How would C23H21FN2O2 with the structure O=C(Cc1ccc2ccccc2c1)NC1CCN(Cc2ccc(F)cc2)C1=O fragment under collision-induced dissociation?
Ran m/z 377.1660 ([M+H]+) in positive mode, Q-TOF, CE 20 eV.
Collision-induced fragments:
strong (>30%): 209.1094 [C11H14FN2O+]
medium (5-30%): 377.1667 [C23H22FN2O2+] 359.1555 [C23H20FN2O+] 109.0454 [C7H6F+]
weak (<5%): 141.0706 101.0713 [C4H9N2O+] 192.0823 [C11H11FNO+] 138.0719 [C8H9FN+]
CCS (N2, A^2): 194.8
